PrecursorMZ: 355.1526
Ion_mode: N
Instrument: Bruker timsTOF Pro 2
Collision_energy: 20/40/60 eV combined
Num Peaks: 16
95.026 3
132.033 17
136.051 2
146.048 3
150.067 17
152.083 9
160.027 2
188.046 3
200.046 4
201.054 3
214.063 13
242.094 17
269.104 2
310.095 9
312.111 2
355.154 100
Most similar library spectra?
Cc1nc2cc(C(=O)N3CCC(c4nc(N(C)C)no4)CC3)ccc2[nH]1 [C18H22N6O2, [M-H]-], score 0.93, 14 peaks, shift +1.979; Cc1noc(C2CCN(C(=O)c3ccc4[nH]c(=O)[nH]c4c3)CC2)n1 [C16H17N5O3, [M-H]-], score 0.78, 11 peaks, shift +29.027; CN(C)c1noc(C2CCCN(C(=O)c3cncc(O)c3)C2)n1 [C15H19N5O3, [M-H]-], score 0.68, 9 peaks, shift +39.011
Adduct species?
[M-H]-
Identify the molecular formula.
C17H20N6O3
Which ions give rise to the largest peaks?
310.095 C15H12N5O3-, 242.094 C13H12N3O2-, 214.063 C11H8N3O2-, 152.083 C7H10N3O-, 150.067 C7H8N3O-
2D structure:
CN(C)c1noc(C2CCN(C(=O)c3ccc4[nH]c(=O)[nH]c4c3)CC2)n1
Library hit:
5-{4-[3-(dimethylamino)-1,2,4-oxadiazol-5-yl]piperidine-1-carbonyl}-2,3-dihydro-1H-1,3-benzodiazol-2-one
